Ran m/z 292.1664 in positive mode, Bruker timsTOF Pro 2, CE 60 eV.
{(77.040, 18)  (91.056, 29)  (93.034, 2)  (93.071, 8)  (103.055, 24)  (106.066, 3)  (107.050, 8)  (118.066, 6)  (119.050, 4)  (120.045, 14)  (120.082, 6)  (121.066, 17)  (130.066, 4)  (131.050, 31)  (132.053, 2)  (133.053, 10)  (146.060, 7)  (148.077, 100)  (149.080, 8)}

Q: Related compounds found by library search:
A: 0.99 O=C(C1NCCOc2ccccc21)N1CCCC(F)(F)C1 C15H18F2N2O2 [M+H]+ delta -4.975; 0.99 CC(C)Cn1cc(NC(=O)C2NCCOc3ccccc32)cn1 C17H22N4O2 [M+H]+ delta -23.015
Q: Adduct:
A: [M+H]+
Q: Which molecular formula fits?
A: C15H21N3O3
Q: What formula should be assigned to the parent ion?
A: C15H22N3O3+
Q: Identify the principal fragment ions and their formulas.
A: 148.077 C9H10NO+; 131.050 C9H7O+; 103.055 C8H7+; 91.056 C7H7+; 77.040 C6H5+
Q: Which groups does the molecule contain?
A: amide, secondary amine, benzene ring
Q: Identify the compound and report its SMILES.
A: CC(C)(CNC(=O)C1NCCOc2ccccc21)C(N)=O
Q: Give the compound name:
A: 2,2-dimethyl-3-[(2,3,4,5-tetrahydro-1,4-benzoxazepin-5-yl)formamido]propanamide
